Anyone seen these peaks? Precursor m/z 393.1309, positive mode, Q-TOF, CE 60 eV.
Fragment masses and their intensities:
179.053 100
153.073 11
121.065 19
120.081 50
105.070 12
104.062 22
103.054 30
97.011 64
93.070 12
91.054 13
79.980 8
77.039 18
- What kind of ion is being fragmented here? [M+H]+
- What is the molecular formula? C19H24N2O3S2
- SMILES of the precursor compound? CC(c1ccc(S(N)(=O)=O)cc1)N(C)C(=O)c1cc2c(s1)CCCCC2
